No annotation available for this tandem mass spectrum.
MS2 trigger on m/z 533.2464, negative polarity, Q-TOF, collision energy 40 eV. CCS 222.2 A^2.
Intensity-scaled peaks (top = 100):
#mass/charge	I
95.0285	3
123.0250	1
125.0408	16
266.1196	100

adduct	[2M-H]-
neutral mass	267.1271
precursor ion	C28H35F2N2O6-
formula	C14H18FNO3
rdbe	6
smiles	O=C(O)CCN1CC(C)OC(c2ccc(F)cc2)C1
name	3-[2-(4-fluorophenyl)-6-methylmorpholin-4-yl]propanoic acid
